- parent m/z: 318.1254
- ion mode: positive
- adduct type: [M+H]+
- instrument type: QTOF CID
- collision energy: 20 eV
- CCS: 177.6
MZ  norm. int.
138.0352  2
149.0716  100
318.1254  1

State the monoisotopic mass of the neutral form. 317.1176
Which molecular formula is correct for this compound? C16H16FN3O3
DBE: 10
SMILES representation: COC(=O)c1ccc(NC(=O)c2[nH]nc3c2CCCC3)cc1F
